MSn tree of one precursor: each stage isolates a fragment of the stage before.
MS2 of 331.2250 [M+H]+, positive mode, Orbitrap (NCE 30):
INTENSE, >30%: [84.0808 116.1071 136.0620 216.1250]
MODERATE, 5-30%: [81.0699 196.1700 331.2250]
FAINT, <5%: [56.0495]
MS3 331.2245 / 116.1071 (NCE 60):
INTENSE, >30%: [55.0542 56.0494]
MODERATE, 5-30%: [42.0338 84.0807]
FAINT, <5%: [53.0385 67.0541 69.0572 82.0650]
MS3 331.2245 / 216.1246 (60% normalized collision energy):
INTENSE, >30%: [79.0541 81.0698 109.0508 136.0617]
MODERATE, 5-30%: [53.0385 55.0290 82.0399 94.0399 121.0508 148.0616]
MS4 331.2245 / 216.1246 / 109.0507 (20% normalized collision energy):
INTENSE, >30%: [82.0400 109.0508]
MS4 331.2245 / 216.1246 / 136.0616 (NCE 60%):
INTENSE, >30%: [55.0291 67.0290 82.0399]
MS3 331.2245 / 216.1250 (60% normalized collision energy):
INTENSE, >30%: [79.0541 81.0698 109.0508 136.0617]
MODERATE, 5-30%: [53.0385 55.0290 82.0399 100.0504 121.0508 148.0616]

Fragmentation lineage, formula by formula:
C17H27N6O+, minus C11H13N5 gives C6H14NO+
C17H27N6O+, minus C6H13NO gives C11H14N5+, minus C6H8 gives C5H6N5+
- Which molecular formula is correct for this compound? C17H26N6O
- SMILES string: COC1CCN(C2(CNc3cncc4ncnn34)CCCC2)CC1
